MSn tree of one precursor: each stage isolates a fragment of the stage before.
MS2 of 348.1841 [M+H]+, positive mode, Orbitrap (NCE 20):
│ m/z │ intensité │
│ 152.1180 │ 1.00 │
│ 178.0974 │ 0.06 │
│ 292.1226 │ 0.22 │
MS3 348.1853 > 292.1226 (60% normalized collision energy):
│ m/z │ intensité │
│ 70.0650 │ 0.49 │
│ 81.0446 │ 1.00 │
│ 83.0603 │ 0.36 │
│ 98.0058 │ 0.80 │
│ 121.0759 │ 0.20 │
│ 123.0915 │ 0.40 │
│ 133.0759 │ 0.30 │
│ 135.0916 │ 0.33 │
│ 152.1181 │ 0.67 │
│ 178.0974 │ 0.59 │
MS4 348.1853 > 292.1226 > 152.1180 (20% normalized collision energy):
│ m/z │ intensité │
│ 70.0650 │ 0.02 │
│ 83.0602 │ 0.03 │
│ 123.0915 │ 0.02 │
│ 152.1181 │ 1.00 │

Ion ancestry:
C17H26N5OS+ -(C4H8)-> C13H18N5OS+ -(C5H4N2OS)-> C8H14N3+
1. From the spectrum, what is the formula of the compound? C17H25N5OS
2. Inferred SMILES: CC(C)(C)n1cncc1C1CCCN(C(=O)NCc2nccs2)C1
